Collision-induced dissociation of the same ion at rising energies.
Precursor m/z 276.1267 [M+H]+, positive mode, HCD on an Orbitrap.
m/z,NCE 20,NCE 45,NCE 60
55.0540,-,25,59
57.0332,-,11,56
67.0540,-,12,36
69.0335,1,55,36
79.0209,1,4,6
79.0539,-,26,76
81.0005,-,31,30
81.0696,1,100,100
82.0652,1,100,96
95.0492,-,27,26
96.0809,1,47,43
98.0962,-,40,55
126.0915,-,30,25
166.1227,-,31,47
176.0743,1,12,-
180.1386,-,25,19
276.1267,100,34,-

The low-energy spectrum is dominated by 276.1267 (C12H22NO4S+), the high-energy spectrum by 81.0696 (C6H9+).
Q: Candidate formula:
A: C12H21NO4S
Q: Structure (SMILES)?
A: C1CN(C(=O)C2(C)COC2)CCC1CS(C)(=O)=O
